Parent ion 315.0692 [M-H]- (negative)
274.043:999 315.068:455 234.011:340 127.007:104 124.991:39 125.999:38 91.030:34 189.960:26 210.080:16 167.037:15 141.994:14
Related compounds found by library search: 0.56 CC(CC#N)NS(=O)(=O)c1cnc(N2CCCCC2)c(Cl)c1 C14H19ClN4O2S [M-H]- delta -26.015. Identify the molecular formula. C12H17ClN4O2S. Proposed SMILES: CCNc1ncc(S(=O)(=O)NC(CC)CC#N)cc1Cl. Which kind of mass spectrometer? Bruker timsTOF Pro 2. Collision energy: 20/40/60 eV combined. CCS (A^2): 172.2.
